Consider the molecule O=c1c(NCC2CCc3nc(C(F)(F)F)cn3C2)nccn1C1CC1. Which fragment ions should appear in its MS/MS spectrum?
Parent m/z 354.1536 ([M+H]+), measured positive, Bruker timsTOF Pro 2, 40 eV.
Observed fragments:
mass:136.0518; intensity:0.06; ion:C6H6N3O+
mass:150.0669; intensity:0.10; ion:C7H8N3O+
mass:151.0726; intensity:0.06
mass:152.0826; intensity:0.11; ion:C7H10N3O+
mass:163.0689; intensity:0.18
mass:164.0826; intensity:1.00; ion:C8H10N3O+
mass:183.0732; intensity:0.70; ion:C9H9F2N2+
mass:201.1004; intensity:0.06; ion:C12H13N2O+
mass:203.0797; intensity:0.71; ion:C9H10F3N2+
mass:204.1136; intensity:0.38; ion:C11H14N3O+
mass:253.0959; intensity:0.05
mass:294.1353; intensity:0.16; ion:C16H16N5O+
mass:314.1420; intensity:0.24; ion:C16H17FN5O+
mass:334.1477; intensity:0.57; ion:C16H18F2N5O+
mass:337.1267; intensity:0.13; ion:C16H16F3N4O+
mass:354.1535; intensity:0.39; ion:C16H19F3N5O+
Ion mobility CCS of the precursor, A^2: 172.7
